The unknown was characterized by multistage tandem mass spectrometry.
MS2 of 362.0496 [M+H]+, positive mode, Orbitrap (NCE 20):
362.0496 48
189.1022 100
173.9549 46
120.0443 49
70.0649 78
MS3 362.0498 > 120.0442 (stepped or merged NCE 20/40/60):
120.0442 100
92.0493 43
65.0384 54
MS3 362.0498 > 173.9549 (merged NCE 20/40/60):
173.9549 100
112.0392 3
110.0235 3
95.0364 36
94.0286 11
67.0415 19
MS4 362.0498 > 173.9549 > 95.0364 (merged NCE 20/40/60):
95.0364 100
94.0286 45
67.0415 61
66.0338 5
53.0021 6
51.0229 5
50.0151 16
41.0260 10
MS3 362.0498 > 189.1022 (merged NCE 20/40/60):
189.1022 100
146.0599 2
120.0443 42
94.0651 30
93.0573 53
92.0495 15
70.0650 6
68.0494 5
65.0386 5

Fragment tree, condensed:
C16H17BrN3O2+ -(C9H11BrN2O)-> C7H6NO+
C16H17BrN3O2+ -(C11H12N2O)-> C5H5BrNO+ -(Br)-> C5H5NO+
C16H17BrN3O2+ -(C5H4BrNO)-> C11H13N2O+
{"formula": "C16H16BrN3O2", "smiles": "O=C(Cc1cccnc1)N1CCC(Oc2ccncc2Br)C1"}
